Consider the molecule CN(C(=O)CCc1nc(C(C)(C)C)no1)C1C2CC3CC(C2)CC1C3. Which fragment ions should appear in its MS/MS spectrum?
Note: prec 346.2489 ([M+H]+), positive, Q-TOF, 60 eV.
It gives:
m/z       int [%]   annotation
-----------------------------
67.054    38
77.038    42
79.054    61        C6H7+
81.070    27        C6H9+
91.054    34
93.070    100       C7H9+
107.086   45        C8H11+
135.117   80        C10H15+
